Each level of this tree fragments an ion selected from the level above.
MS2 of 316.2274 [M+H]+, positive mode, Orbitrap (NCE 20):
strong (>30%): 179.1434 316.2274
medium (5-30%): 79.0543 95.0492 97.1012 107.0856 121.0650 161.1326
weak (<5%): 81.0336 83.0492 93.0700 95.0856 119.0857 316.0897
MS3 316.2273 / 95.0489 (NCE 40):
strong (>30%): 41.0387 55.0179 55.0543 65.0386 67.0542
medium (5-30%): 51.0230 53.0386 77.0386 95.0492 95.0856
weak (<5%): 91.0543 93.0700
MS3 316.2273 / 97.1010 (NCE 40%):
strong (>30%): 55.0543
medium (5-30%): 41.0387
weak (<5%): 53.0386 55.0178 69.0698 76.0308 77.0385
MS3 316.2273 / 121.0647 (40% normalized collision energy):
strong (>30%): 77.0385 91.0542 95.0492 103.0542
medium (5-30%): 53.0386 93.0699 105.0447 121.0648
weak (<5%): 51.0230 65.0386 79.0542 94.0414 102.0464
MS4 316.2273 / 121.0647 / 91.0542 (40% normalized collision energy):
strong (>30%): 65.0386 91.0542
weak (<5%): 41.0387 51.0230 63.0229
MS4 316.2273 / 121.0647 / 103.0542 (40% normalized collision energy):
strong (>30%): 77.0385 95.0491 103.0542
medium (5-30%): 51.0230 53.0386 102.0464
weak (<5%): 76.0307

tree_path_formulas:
C20H30NO2+, minus C14H23NO gives C6H7O+
C20H30NO2+, minus C13H17NO2 gives C7H13+
C20H30NO2+, minus C12H21NO gives C8H9O+, minus CH2O gives C7H7+
C20H30NO2+, minus C12H21NO gives C8H9O+, minus H2O gives C8H7+
FORMULA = C20H29NO2
NAME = (2E,4E)-N-[2-(4-hydroxyphenyl)ethyl]dodeca-2,4-dienamide
SMILES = CCCCCCCC=CC=CC(=O)NCCc1ccc(O)cc1
REPORTED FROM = Anacyclus pyrethrum
